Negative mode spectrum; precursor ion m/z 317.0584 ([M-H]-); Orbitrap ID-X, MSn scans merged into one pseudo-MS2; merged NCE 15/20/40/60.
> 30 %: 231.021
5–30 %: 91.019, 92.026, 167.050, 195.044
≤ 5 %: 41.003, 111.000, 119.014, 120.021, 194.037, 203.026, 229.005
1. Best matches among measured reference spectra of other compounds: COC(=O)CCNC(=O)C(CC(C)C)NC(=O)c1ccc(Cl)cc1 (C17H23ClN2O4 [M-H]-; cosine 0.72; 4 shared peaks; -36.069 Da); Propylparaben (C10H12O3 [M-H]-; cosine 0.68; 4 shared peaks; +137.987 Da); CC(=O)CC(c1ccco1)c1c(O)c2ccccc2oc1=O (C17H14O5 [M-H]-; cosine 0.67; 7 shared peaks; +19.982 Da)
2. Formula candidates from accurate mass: C17H15ClO4 (-0.7 ppm), C10H14F4N2O3S (-1.4 ppm), C11H18F3O3PS (-3.0 ppm), C10H12ClF5N4 (-4.4 ppm); 41 CHNOPSFCl formulas within 5 ppm
3. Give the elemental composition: C17H15ClO4
4. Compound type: Benzophenones
5. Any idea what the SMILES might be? CC(C)(Oc1ccc(C(=O)c2ccc(Cl)cc2)cc1)C(=O)O
6. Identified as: Fenofibric acid
